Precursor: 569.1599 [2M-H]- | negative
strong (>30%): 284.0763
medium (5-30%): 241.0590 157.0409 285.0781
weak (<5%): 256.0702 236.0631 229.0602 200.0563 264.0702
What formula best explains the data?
C11H10F3N5O
What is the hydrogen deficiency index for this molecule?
8
Connectivity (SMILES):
O=C(CC(F)(F)F)Nc1ccc(Cc2nnn[nH]2)cc1
Instrument:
Bruker timsTOF Pro 2
CE:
20/40/60 eV combined
Collision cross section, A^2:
217.4
